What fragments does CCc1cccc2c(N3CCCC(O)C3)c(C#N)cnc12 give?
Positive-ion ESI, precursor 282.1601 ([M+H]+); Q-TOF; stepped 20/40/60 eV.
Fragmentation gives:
• 168.068 Th, 0.027
• 181.066 Th, 0.084
• 182.074 Th, 0.080
• 183.080 Th, 0.202
• 194.073 Th, 0.038
• 195.081 Th, 0.036
• 196.091 Th, 0.042
• 197.098 Th, 0.029
• 198.103 Th, 0.204
• 210.103 Th, 0.113
• 222.106 Th, 0.032
• 236.119 Th, 0.026
• 240.113 Th, 0.023
• 264.150 Th, 0.028
• 282.161 Th, 1.000
Collision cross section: 167.2
